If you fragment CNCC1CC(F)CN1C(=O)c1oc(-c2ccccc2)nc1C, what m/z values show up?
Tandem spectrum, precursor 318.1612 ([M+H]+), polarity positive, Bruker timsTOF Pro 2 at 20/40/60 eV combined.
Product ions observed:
(77.0385,2)
(80.0495,3)
(82.0654,3)
(89.0386,2)
(102.0717,10)
(104.0498,25)
(130.0656,100)
(158.0607,30)
(159.0932,3)
(160.0753,4)
(186.0555,16)
(217.0969,2)
(287.1196,92)
(318.1618,45)
CCS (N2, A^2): 179.8
